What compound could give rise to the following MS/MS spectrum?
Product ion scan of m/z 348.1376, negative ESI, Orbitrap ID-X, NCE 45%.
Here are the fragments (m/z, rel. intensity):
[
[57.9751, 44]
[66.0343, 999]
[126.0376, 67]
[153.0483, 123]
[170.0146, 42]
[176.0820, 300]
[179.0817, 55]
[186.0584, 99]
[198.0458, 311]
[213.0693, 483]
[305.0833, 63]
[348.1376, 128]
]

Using [M-H]-, the arithmetic 348.1376 + 1.0073 gives 349.1449 Da for M.
For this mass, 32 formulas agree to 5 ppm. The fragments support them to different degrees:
C11H24N7O2PS -0.3 ppm, 98%
C10H20FN9O2S +1.2 ppm, 98%
C17H23N3O3S -3.3 ppm, 98%
Candidate C17H23N3O3S preferred (-3.3 ppm, RDBE 8); candidates such as C11H24N7O2PS achieve the same coverage only with more heteroatom kinds.
Product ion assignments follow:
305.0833 C14H15N3O3S-, loss of C3H7
213.0693 C9H13N2O2S-, loss of C8H9NO
198.0458 C8H10N2O2S-, loss of C9H12NO
186.0584 C8H12NO2S-, loss of C9H10N2O
170.0146 C6H6N2O2S-, loss of C11H16NO
153.0483 C7H9N2S-, loss of C10H13NO3
66.0343 C4H4N-, loss of C13H18N2O3S
Assign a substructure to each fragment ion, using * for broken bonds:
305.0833 *Cc1sc(NC(=O)CCCn2cccc2)nc1C(=O)OC
213.0693 *Nc1nc(C(=O)OC)c(CC(C)C)s1
170.0146 *Cc1sc(N*)nc1C(=O)OC
153.0483 *Nc1nc(*)c(CC(C)C)s1
The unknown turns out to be methyl 5-isobutyl-2-{[4-(1H-pyrrol-1-yl)butanoyl]amino}-1,3-thiazole-4-carboxylate; its formula is C17H23N3O3S and its SMILES is COC(=O)c1nc(NC(=O)CCCn2cccc2)sc1CC(C)C.
